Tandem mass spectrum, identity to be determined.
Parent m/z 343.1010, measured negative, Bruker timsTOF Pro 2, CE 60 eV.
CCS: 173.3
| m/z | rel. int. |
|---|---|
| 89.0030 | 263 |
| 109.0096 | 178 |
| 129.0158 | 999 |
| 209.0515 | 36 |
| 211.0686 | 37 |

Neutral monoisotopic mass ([M-H]-): 343.1010 + 1.0073 = 344.1083 Da
Of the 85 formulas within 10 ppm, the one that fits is C17H14F2N4O2 (-0.6 ppm, RDBE 12).
Consistent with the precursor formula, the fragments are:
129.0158 C6H3F2O-, loss of C11H10N4O
109.0096 C6H2FO-, loss of C11H11FN4O
89.0030 C6HO-, loss of C11H12F2N4O
Candidate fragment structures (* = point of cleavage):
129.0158 *Oc1ccc(F)cc1F
Result: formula C17H14F2N4O2, SMILES Cn1cnnc1-c1ccccc1NC(=O)COc1ccc(F)cc1F
